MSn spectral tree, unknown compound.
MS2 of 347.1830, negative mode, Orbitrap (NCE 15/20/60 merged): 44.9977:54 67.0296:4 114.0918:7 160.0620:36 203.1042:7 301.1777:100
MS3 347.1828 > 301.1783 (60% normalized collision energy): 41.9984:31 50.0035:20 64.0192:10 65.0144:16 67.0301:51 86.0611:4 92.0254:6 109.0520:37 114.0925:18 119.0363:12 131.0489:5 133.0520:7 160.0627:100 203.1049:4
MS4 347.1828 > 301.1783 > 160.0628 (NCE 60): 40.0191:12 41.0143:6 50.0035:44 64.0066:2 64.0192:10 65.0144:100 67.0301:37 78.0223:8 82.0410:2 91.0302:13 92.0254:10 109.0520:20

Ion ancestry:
C16H23N6O3- -(CH2O2)-> C15H21N6O- -(C8H15NO)-> C7H6N5-
ADDUCT: [M+HCOO]-
FORMULA: C15H22N6O
SMILES: CCC(CC)C(=O)NCCNc1ccc(-n2cccn2)nn1
